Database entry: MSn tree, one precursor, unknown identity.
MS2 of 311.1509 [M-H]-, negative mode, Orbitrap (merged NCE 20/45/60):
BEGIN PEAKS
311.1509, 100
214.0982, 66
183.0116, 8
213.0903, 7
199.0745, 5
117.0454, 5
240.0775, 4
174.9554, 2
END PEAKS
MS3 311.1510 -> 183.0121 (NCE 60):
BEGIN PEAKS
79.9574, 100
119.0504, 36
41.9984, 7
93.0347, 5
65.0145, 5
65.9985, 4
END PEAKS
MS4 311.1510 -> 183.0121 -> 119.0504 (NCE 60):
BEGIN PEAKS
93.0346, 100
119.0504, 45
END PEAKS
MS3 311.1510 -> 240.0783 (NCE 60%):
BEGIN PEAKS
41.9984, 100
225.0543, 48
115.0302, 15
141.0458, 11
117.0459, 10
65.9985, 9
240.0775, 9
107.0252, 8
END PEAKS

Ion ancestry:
C17H19N4O2- -(C4H9N)-> C13H10N3O2-
Formula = C17H20N4O2
Smiles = CCc1cc(=O)nc(-c2cccc(NC(=O)C3CCCN3)c2)[nH]1
